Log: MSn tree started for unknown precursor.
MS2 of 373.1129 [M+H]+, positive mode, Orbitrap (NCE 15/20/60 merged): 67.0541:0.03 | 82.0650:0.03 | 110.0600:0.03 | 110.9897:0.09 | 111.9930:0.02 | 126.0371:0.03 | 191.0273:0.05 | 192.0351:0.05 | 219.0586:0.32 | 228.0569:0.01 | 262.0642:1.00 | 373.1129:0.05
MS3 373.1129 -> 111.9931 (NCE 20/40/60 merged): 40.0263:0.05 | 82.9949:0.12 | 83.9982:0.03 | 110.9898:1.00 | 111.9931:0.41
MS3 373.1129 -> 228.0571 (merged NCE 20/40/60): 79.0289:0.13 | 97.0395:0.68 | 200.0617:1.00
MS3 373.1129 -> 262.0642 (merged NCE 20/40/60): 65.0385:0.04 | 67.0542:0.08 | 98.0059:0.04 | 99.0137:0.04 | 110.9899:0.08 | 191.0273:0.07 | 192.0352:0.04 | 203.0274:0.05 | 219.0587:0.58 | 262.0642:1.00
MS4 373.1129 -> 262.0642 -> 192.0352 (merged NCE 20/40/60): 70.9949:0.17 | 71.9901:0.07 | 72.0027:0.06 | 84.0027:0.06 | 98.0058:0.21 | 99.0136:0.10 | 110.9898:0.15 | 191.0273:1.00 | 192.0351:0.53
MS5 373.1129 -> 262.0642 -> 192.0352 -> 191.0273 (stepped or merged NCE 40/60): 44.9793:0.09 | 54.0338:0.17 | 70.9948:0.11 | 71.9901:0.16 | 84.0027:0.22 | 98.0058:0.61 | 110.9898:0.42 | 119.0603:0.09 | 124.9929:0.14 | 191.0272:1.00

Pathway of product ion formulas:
C18H18FN4O2S+ -(C6H6FN)-> C12H12N3O2S+ -(C3H4NO)-> C9H8N2OS+ -(H)-> C9H7N2OS+
1. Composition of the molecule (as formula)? C18H17FN4O2S
2. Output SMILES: O=C(Nc1ccc(F)cc1)N1CCC(c2nnc(-c3ccco3)s2)CC1
